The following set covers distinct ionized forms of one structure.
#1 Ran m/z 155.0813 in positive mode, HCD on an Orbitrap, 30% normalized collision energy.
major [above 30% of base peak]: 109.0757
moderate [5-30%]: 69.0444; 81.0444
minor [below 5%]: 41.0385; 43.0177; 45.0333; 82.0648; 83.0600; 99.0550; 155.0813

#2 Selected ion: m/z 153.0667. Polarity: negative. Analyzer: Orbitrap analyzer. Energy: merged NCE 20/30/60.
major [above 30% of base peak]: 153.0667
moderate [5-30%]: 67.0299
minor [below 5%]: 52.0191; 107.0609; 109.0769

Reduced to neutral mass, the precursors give 154.0740 from 155.0813 as [M+H]+, 154.0740 from 153.0667 as [M-H]-.
{"formula": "C7H10N2O2", "fragments": "from the [M+H]+ precursor, 109.0757 C6H9N2+, 99.0550 C4H7N2O+, 81.0444 C4H5N2+, 69.0444 C3H5N2+", "name": "2-(1H-pyrazol-1-yl)butanoic acid", "smiles": "CCC(C(=O)O)n1cccn1"}
